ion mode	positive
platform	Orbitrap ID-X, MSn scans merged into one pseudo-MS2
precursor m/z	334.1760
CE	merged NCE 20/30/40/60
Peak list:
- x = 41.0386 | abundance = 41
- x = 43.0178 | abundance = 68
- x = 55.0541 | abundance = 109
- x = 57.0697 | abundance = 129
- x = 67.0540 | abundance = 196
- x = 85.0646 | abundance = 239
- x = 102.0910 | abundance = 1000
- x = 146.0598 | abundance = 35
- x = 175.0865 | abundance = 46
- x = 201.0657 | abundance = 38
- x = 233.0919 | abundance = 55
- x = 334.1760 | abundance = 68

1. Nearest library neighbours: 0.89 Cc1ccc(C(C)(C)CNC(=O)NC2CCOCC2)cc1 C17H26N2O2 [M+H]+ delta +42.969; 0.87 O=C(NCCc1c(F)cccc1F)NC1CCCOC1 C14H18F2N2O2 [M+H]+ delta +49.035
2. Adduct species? [M+H]+
3. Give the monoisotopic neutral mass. 333.1689
4. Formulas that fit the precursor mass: C17H23N3O4 (-0.4 ppm), C17H29ClFNS (-1.8 ppm), C12H26F3N3O2S (-3.2 ppm), C12H23F4N3O3 (+3.5 ppm); 18 CHNOPSFCl formulas within 5 ppm
5. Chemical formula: C17H23N3O4
6. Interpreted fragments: 102.0910 C5H12NO+; 85.0646 C5H9O+; 67.0540 C5H7+
7. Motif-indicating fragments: 57.0697 = butyl cation
8. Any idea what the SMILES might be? COC(=O)N1CCc2ccc(NC(=O)NC3CCOCC3)cc2C1
